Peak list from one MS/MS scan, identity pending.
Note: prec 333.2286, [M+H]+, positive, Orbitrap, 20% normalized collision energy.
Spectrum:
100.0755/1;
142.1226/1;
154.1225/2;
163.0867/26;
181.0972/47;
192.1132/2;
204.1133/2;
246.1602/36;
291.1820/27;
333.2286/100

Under [M+H]+, neutral M equals 333.2286 - 1.0073 = 332.2213 Da.
9 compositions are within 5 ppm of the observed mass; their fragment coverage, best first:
C18H28N4O2 +0.3 ppm, 100%
C11H25FN10O +4.9 ppm, 28%
C13H29ClN8 +2.9 ppm, 26%
C18H36OS2 +1.7 ppm, 19%
C11H28N10S -1.8 ppm, 19%
No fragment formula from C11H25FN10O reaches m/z 181.0972, yet C18H28N4O2 explains it as C9H13N2O2+.
The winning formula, C18H28N4O2, shows a +0.3 ppm deviation and RDBE 7.
Fragment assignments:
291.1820 C15H23N4O2+, loss of C3H6
246.1602 C14H20N3O+, loss of morpholine (C4H9NO)
181.0972 C9H13N2O2+, loss of C9H16N2
163.0867 C9H11N2O+, loss of C9H18N2O
For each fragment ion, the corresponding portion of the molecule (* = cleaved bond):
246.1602 *C1CN(C(=O)c2nn(C)c3c2CCCC3)CC1C
181.0972 *C(=O)N1CC(*)C(N2CCOCC2)C1
163.0867 *C(=O)c1nn(C)c2c1CCCC2
Formula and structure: C18H28N4O2; CC1CN(C(=O)c2nn(C)c3c2CCCC3)CC1N1CCOCC1
Stereochemistry: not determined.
